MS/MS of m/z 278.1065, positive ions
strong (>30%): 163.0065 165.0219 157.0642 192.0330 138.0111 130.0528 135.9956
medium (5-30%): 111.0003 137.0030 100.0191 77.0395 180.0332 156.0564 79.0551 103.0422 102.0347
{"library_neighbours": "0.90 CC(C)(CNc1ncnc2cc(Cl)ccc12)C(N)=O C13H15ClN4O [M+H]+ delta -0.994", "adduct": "[M+H]+", "candidate_formulas": "C12H15N5OS (-1.8 ppm), C6H14F3N5O4 (-2.0 ppm), C14H16ClN3O (+3.7 ppm), C12H20FNOS2 (+7.9 ppm), C11H20ClN3OS (-8.4 ppm); 25 CHNOPSFCl formulas within 10 ppm", "formula": "C14H16ClN3O", "fragments": "192.0330 C9H7ClN3+, 165.0219 C8H6ClN2+, 163.0065 C8H4ClN2+", "diagnostic_ions": "77.0395 = phenyl", "smiles": "OCC1(CCNc2ncnc3cc(Cl)ccc23)CC1", "instrument": "Bruker timsTOF Pro 2", "collision_energy": "60 eV", "ccs": "163.4"}
